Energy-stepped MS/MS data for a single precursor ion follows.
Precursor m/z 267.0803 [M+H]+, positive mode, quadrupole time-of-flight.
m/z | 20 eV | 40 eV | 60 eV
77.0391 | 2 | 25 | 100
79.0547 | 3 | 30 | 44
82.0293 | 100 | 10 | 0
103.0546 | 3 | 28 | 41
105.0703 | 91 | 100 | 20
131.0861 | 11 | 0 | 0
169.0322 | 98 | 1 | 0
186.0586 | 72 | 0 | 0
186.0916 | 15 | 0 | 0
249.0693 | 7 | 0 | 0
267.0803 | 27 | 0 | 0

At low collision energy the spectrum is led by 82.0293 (C4H4NO+); at high energy, 77.0391 (C6H5+) takes over.
Fragments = 186.0586 C8H12NO2S+; 169.0322 C8H9O2S+; 105.0703 C8H9+; 103.0546 C8H7+; 82.0293 C4H4NO+; 79.0547 C6H7+; 77.0391 C6H5+
Formula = C12H14N2O3S
Smiles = CCc1ccccc1S(=O)(=O)NCc1cocn1
